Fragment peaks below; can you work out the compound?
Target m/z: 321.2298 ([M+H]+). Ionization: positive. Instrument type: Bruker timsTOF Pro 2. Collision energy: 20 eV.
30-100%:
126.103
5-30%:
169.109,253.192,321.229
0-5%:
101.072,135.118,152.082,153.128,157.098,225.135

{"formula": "C17H28N4O2", "smiles": "CN(CCn1cccn1)C(=O)NC1CCOC2(CCCCC2)C1"}
